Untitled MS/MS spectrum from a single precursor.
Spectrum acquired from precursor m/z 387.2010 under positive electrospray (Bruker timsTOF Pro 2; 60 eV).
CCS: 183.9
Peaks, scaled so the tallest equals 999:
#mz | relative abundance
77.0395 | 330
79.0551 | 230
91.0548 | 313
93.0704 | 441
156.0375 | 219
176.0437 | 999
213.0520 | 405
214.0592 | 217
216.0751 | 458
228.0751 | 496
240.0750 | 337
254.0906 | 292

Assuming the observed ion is [M+H]+, M is 387.2010 - 1.0073 = 386.1937 Da.
Mass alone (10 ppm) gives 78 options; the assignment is C18H25F3N4O2, error +2.0 ppm, RDBE 7.
Given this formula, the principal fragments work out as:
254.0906 C12H11F3N3+, loss of C6H15NO2
240.0750 C11H9F3N3+, loss of C7H17NO2
228.0751 C10H9F3N3+, loss of C8H17NO2
216.0751 C9H9F3N3+, loss of C9H17NO2
214.0592 C9H7F3N3+, loss of C9H19NO2
176.0437 C6H5F3N3+, loss of C12H21NO2
93.0704 C7H9+, loss of C11H17F3N4O2
Structural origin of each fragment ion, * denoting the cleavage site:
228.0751 *C1CCCN(c2nccc(C(F)(F)F)n2)C1*
176.0437 *CN(*)c1nccc(C(F)(F)F)n1
Hence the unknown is C12C(CCCN1c1nccc(C(F)(F)F)n1)C(NC(=O)CCOC)C2(C)C, corresponding to C18H25F3N4O2.
